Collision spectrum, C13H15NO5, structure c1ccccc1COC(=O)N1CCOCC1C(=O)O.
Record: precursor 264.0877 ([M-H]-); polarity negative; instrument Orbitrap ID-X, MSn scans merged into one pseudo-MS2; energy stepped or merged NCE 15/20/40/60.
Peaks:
264.087 17 C13H14NO5-
190.086 3 C11H12NO2-
156.029 100 C6H6NO4-
135.045 3 C8H7O2-
112.040 66 C5H6NO2-
107.050 8 C7H7O-
86.025 24 C3H4NO2-
84.045 73 C4H6NO-
68.050 71 C4H6N-
66.035 13 C4H4N-
57.034 6 C3H5O-
41.998 31 CNO-
40.019 49 C2H2N-
